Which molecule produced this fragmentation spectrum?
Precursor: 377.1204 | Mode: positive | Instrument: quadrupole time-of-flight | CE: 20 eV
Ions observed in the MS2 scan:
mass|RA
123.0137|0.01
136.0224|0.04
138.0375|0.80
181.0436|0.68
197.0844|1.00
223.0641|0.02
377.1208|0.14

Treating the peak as [M+H]+ leaves a neutral of 377.1204 - 1.0073 = 376.1131 Da.
Elemental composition C18H21ClN4OS (+1.8 ppm, RDBE 10), picked from 133 formulas within 10 ppm.
So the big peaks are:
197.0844 C10H14ClN2+, loss of C8H8N2OS
181.0436 C8H9N2OS+, loss of C10H13ClN2
138.0375 C7H8NS+, loss of C11H14ClN3O
136.0224 C7H6NS+, loss of C11H16ClN3O
Candidate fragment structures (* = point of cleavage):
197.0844 *N1CCN(c2ccccc2Cl)CC1
181.0436 *C(=O)NC(c1nccs1)C1CC1
138.0375 *C(c1nccs1)C1CC1
136.0224 *C(c1nccs1)C1CC1
Identified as O=C(NC(c1nccs1)C1CC1)N1CCN(c2ccccc2Cl)CC1 (molecular formula C18H21ClN4OS).
